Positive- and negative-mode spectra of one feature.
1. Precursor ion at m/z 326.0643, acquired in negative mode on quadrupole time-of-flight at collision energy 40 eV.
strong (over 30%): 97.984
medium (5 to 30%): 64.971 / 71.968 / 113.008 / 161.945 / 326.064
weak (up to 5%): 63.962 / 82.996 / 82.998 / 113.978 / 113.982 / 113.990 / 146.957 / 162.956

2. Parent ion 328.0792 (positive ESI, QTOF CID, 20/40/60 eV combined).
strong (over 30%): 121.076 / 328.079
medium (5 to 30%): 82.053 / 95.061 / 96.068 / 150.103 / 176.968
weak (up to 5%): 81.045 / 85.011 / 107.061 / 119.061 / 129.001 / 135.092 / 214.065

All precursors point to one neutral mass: 327.0716 from 326.0643 as [M-H]-, 327.0719 from 328.0792 as [M+H]+.
Formula: C13H17N3O3S2
Fragments: from the [M-H]- precursor, 146.957 C4H3O2S2-, 113.008 C5H5OS-, 82.996 C4H3S-, 64.971 HO2S-
Smiles: COc1ccsc1S(=O)(=O)NCC1CCc2nccn2C1
